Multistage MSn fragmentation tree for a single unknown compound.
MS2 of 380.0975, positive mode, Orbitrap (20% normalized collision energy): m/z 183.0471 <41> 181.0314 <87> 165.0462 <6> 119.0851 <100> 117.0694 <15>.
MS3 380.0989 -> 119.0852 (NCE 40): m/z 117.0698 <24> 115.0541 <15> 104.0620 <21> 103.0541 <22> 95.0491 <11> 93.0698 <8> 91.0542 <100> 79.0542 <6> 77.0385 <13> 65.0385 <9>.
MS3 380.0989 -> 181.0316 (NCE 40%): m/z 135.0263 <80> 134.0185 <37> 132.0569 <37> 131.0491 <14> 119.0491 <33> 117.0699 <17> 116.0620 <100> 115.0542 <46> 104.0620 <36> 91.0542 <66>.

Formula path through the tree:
C18H22NO4S2+ -(C9H11NO4S2)-> C9H11+
C18H22NO4S2+ -(C9H13NO2S)-> C9H9O2S+
{"adduct": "[M+H]+", "formula": "C18H21NO4S2", "smiles": "Cc1ccc(CCS(=O)(=O)NC2CS(=O)(=O)Cc3ccccc32)cc1"}
